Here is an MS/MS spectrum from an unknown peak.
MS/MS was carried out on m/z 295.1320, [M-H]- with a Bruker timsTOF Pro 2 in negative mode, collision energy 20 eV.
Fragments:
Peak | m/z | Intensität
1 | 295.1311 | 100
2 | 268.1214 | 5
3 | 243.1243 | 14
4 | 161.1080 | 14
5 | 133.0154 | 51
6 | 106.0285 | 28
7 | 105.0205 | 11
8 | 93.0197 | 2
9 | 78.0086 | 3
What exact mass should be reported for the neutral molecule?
296.1386
Proposed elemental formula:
C15H16N6O
Unsaturation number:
11
Structure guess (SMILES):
N#Cc1ncn(CC(=O)N2CCC(c3ccncc3)CC2)n1
